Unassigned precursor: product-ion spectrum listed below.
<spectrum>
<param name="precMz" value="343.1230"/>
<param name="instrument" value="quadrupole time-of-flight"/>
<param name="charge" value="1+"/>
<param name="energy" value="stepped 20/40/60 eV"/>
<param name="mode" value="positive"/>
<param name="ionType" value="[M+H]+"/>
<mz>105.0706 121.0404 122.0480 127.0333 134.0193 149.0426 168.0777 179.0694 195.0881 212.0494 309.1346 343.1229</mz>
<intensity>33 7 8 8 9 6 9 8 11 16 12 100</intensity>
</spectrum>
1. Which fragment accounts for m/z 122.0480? C6H6N2O+
2. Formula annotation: C17H18N4O2S
3. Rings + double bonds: 11
4. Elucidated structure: Cc1cccc(Cc2nc(-c3c(N)n(C)c(=O)n(C)c3=O)cs2)c1
